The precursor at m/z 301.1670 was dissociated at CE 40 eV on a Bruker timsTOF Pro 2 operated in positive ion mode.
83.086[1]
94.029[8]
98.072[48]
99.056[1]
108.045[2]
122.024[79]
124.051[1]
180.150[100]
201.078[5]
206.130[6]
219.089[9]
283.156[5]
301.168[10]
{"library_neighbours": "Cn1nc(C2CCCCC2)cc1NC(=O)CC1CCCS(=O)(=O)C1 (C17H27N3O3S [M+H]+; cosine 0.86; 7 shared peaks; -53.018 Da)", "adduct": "[M+H]+", "neutral_mass": "300.1586", "formula": "C16H20N4O2", "fragments": "283.156 C16H19N4O+; 219.089 C10H11N4O2+; 206.130 C11H16N3O+; 201.078 C10H9N4O+; 180.150 C10H18N3+; 122.024 C6H4NO2+; 98.072 C4H8N3+; 94.029 C5H4NO+", "neutral_losses": "H2O (water) to 283.156", "groups": "amide, pyridine, pyrazole", "smiles": "Cn1nc(C2CCCCC2)cc1NC(=O)c1cccnc1O"}
